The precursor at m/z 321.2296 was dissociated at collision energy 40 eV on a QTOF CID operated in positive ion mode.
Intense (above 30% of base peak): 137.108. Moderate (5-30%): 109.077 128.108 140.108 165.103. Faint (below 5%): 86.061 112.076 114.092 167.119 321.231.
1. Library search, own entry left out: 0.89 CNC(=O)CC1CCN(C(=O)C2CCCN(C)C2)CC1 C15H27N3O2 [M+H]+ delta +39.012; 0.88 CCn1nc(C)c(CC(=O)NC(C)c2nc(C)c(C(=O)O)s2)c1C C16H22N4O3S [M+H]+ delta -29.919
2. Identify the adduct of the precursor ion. [M+H]+
3. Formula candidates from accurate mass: C10H28N10S (+1.3 ppm), C15H33N2O3P (-1.7 ppm), C17H28N4O2 (+3.4 ppm), C12H29ClN8 (+6.1 ppm), C12H26F2N8 (-7.9 ppm); 12 CHNOPSFCl formulas within 10 ppm
4. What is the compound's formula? C17H28N4O2
5. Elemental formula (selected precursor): C17H29N4O2+
6. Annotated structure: C1(N2CCOC(CNC(=O)Cc3c(C)nn(CC)c3C)C2)CC1
